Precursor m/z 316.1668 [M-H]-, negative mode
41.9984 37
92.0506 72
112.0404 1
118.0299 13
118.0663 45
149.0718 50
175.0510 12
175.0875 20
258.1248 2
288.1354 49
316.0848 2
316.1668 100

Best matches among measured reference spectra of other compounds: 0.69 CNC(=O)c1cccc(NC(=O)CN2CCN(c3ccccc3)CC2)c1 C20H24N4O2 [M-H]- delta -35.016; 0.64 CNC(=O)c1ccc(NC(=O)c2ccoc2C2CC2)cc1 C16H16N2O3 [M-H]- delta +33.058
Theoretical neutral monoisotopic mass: 317.1739
What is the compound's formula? C17H23N3O3
Identify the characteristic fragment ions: 41.9984 = cyanate
Compound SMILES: C1COCCN1C1(C(=O)Nc2cccc(C(=O)NC)c2)CCC1
MS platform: Orbitrap ID-X, MSn scans merged into one pseudo-MS2
Collision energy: merged NCE 20/40/45/60
